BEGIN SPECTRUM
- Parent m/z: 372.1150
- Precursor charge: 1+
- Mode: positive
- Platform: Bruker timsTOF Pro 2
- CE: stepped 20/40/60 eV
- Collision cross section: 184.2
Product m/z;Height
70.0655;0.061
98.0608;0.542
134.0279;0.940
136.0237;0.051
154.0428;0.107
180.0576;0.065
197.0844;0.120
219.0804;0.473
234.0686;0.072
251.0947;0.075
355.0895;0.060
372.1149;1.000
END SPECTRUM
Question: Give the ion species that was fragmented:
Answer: [M+H]+
Question: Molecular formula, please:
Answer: C16H22ClN3O3S
Question: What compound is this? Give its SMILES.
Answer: c1(C2CNCCN2C(=O)CCN2CCCS2(=O)=O)cccc(Cl)c1
